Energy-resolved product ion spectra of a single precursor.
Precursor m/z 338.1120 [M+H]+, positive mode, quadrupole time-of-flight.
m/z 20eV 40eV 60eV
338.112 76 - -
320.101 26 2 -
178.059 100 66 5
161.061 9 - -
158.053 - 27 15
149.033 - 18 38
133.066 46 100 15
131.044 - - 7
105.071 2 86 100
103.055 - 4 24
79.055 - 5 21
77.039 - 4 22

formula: C16H14F3N3O2
smiles: O=C(NCc1ncc(C(F)(F)F)cn1)C1COc2ccccc2C1
name: N-{[5-(trifluoromethyl)pyrimidin-2-yl]methyl}-3,4-dihydro-2H-1-benzopyran-3-carboxamide
